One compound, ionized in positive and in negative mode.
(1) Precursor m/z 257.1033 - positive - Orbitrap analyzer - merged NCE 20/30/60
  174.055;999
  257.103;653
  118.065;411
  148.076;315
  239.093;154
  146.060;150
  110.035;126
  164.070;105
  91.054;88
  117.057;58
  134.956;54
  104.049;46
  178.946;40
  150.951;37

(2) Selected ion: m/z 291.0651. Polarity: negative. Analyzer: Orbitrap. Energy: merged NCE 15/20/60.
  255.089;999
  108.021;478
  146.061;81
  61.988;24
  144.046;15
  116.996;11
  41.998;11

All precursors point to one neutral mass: 256.0960 from 257.1033 as [M+H]+, 256.0957 from 291.0651 as [M+Cl]-.
Formula: C13H12N4O2. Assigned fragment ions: from the [M+Cl]- precursor, 255.089 C13H11N4O2-; 146.061 C9H8NO-; 108.021 C4H2N3O-. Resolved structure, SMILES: O=C1CCc2cc(C(=O)Nc3ccn[nH]3)ccc2N1.
